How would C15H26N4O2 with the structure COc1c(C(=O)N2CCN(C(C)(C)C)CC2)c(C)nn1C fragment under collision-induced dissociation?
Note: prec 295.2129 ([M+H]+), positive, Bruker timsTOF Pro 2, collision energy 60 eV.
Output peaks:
Intense, over 30% | 137.0352 [C6H5N2O2+]; 138.0428 [C6H6N2O2+]
Moderate, 5 to 30% | 82.0532 [C4H6N2+]; 153.0665 [C7H9N2O2+]
Faint, up to 5% | 70.0530
